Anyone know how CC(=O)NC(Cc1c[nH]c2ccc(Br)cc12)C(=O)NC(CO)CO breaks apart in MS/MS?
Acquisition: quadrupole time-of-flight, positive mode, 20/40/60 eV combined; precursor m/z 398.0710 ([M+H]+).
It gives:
Abundant: 380.0612, 279.0126, 237.0024, 207.9764, 158.0846, 92.0717 | Less abundant: 173.0922, 130.0658
Collision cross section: 180.6
